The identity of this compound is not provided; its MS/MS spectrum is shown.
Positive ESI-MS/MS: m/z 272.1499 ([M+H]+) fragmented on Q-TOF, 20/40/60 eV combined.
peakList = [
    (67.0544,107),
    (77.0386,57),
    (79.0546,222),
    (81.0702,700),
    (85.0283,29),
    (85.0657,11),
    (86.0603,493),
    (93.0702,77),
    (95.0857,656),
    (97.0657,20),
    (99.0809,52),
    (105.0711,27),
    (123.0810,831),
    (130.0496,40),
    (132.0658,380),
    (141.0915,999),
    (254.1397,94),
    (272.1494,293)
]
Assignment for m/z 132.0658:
C5H10NO3+
Provide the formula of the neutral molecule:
C13H21NO5
Index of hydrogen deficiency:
4
Candidate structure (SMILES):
C1(CCC(=O)N2CCOCC2C(=O)O)CCC(C)O1
